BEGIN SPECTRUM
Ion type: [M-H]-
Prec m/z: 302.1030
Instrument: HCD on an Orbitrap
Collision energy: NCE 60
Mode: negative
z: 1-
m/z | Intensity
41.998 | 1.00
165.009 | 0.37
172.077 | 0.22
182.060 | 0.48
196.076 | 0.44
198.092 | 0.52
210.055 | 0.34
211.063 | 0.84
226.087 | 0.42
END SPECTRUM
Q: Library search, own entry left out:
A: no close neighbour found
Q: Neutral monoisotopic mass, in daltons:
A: 303.1107
Q: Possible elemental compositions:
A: C16H17NO5 (-1.3 ppm), C12H13F4N5 (-1.4 ppm), C10H18N5O4P (+2.1 ppm), C9H17N7O3S (-3.6 ppm), C9H14FN7O4 (+3.8 ppm); 18 CHNOPSFCl formulas within 5 ppm
Q: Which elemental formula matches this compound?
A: C16H17NO5
Q: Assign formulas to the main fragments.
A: 211.063 C13H9NO2-, 198.092 C13H12NO-, 41.998 CNO-
Q: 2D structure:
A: c1(C(=O)O)cc(CNC(=O)c2cc(C)ccc2OC)oc1C
